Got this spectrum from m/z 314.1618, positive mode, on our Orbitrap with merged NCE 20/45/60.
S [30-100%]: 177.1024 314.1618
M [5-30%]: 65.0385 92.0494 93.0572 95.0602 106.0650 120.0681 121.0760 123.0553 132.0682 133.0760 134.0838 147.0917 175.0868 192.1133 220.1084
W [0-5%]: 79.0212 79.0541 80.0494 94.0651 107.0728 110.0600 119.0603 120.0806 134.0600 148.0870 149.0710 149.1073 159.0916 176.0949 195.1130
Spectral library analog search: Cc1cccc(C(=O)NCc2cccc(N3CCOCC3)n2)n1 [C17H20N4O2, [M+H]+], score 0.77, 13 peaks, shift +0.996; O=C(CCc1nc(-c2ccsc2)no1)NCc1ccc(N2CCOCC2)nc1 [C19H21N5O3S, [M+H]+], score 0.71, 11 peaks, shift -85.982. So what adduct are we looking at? [M+H]+. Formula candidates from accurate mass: C16H19N5O2 (+2.1 ppm), C14H24N3O3P (-3.2 ppm), C15H24ClN3O2 (-3.8 ppm), C12H27NO6S (-4.4 ppm); 13 CHNOPSFCl formulas within 5 ppm. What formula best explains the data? C16H19N5O2. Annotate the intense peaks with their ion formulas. 192.1133 C10H14N3O+; 177.1024 C10H13N2O+; 133.0760 C8H9N2+; 123.0553 C6H7N2O+; 95.0602 C5H7N2+. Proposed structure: Cc1cc(C(=O)NCc2cccc(N3CCOCC3)n2)cnn1.
